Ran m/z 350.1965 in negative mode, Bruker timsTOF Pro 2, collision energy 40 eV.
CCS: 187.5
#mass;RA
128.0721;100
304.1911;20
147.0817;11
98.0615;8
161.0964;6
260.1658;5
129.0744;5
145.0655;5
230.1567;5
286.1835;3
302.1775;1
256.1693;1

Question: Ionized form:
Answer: [M+HCOO]-
Question: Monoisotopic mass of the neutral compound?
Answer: 305.1991
Question: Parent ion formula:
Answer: C19H28NO5-
Question: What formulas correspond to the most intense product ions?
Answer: 304.1911 C18H26NO3-; 147.0817 C10H11O-; 128.0721 C6H10NO2-
Question: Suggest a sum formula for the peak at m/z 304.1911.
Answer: C18H26NO3-
Question: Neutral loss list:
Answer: CH2O2 (formic acid from the adduct) to 304.1911
Question: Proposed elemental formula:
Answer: C18H27NO3
Question: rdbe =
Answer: 6
Question: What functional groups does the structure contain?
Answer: amide; alcohol; benzene ring
Question: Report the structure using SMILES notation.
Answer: CC(O)C(C)(CNC(=O)C1CCOCC1)Cc1ccccc1
